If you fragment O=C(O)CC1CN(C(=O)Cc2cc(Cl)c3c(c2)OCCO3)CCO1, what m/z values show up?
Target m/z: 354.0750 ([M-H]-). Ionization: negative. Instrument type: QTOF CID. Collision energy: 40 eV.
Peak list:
"89.0032","21";
"100.0763","110";
"144.0658","1000";
"154.9912","460";
"178.9920","81";
"180.9696","527";
"183.0201","156";
"209.0017","100";
"282.0519","63"
